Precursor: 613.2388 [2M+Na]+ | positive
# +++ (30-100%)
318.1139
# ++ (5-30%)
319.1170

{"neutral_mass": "295.1242", "formula": "C15H21NO3S", "fragments": "318.1139 C15H21NNaO3S+", "instrument": "Bruker timsTOF Pro 2", "collision_energy": "20 eV", "ccs": "287.5"}
